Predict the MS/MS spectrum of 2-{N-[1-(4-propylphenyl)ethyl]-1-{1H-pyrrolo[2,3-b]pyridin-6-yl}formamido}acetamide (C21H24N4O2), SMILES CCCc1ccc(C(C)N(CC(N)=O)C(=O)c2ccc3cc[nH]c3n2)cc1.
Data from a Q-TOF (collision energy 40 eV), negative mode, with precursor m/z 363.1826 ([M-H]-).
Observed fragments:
**high, over 30%** 116.0382 [C7H4N2-]; 117.0462 [C7H5N2-]; 142.0413 [C8H4N3-]; 160.0519 [C8H6N3O-]; 173.0596
**mid, 5 to 30%** 171.0434; 172.0512 [C9H6N3O-]; 199.0393 [C10H5N3O2-]
CCS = 196.0
